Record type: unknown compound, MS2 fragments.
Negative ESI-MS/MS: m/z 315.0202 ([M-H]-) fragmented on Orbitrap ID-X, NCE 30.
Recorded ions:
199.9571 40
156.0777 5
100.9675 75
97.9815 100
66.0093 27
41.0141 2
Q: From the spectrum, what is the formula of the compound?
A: C8H11F3N4O2S2
Q: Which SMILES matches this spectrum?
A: CC(CO)CNC(=O)Nc1nnc(SC(F)(F)F)s1
